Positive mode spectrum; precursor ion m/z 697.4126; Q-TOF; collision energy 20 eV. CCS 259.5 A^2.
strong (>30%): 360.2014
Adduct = [2M+Na]+
Formula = C16H27N5O3
Precursor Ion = C32H54N10NaO6+
Fragments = 360.2014 C16H27N5NaO3+
